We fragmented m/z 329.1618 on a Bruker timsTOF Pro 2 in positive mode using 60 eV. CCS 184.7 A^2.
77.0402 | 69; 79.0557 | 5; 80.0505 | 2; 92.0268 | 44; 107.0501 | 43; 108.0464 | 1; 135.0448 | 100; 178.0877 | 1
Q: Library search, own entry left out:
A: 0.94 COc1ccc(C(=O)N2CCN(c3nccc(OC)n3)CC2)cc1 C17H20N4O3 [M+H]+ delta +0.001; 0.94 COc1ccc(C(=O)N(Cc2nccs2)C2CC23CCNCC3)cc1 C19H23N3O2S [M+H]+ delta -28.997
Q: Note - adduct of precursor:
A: [M+H]+
Q: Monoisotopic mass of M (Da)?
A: 328.1535
Q: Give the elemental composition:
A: C17H20N4O3
Q: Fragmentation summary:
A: 135.0448 C8H7O2+; 107.0501 C7H7O+; 79.0557 C6H7+; 77.0402 C6H5+
Q: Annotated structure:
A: CCc1ncncc1C(=O)NCCNC(=O)c1ccc(OC)cc1
Q: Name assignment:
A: N-{2-[(4-ethylpyrimidin-5-yl)formamido]ethyl}-4-methoxybenzamide
